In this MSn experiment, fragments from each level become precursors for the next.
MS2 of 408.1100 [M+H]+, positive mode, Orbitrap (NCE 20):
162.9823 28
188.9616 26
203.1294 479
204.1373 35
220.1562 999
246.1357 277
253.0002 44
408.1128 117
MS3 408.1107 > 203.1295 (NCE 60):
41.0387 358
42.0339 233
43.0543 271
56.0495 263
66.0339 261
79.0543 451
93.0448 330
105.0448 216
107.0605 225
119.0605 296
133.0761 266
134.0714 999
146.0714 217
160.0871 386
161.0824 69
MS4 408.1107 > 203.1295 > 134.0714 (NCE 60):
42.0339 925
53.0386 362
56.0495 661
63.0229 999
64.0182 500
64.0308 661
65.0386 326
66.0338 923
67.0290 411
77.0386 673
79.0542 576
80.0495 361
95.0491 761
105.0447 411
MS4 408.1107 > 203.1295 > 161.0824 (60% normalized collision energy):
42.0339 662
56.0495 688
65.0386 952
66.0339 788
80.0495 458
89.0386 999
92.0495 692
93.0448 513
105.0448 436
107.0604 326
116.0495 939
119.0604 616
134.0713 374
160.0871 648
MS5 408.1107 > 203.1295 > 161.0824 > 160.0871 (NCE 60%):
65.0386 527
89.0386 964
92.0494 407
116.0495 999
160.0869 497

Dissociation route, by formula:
C17H20Cl2N7O+ -(C6H5Cl2N3O)-> C11H15N4+ -(C3H6)-> C8H9N4+
Composition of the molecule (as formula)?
C17H19Cl2N7O
Chemical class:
Organoheterocyclic compounds > Pyrazolopyridines
SMILES:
Cc1nn(C)c2nc(NNC(=O)Nc3cc(Cl)nc(Cl)c3)cc(C(C)C)c12
